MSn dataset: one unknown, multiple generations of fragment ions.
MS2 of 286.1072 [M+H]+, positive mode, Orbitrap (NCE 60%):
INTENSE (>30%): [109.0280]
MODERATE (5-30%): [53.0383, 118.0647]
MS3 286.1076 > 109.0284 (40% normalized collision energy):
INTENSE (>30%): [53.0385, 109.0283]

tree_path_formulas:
C16H16NO4+ -(C10H11NO2)-> C6H5O2+
FORMULA	C16H15NO4
SMILES	C1C(CC(=O)O)c2ccccc2N1C(=O)c1ccc(C)o1
NAME	2-[1-(5-methylfuran-2-carbonyl)-2,3-dihydro-1H-indol-3-yl]acetic acid
